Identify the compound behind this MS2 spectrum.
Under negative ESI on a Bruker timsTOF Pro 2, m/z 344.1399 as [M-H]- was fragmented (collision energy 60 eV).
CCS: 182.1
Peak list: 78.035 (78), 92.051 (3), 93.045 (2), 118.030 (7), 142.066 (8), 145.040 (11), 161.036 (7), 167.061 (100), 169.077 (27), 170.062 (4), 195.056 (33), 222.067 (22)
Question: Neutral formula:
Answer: C21H19N3O2
Question: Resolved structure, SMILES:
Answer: O=C(NC(C)c1ccccc1)c1ccccc1NC(=O)c1ccncc1
